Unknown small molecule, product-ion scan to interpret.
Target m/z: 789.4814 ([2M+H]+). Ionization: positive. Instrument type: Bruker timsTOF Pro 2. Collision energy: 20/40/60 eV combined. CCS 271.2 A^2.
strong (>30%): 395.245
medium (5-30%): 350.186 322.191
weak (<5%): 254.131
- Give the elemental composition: C23H30N4O2
- Compound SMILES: CN(C)C(=O)C1(CNC(=O)C2CCn3c(cnc3-c3ccccc3)C2)CCCC1
